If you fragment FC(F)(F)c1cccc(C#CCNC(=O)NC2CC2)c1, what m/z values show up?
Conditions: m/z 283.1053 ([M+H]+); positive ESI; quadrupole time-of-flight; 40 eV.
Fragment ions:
225.1025 <8>, 201.0521 <21>, 200.0685 <13>, 183.0445 <100>, 153.0516 <7>, 133.0456 <20>, 84.0446 <8>, 83.0605 <18>
CCS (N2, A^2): 165.9
